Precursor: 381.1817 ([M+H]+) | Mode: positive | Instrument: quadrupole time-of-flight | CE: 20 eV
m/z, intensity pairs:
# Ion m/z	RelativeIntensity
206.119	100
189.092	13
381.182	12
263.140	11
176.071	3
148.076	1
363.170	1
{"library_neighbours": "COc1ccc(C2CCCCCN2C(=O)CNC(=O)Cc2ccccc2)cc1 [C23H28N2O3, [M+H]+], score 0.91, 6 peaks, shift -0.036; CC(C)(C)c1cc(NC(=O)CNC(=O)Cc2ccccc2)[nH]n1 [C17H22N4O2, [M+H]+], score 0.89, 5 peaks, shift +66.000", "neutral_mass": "380.1736", "formula": "C22H24N2O4", "precursor_ion": "C22H25N2O4+", "fragments": "263.140 C14H19N2O3+, 206.119 C12H16NO2+, 189.092 C12H13O2+, 176.071 C10H10NO2+", "smiles": "O=C(Cc1ccccc1)NCC(=O)N1CCCC1c1cccc2c1OCCO2"}
